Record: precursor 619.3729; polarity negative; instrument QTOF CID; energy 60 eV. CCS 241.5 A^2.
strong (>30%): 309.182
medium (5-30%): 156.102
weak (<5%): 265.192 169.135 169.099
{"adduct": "[2M-H]-", "formula": "C16H26N2O4", "name": "3-{1-[2-(2-oxoazepan-1-yl)acetyl]piperidin-4-yl}propanoic acid", "smiles": "O=C(O)CCC1CCN(C(=O)CN2CCCCCC2=O)CC1"}
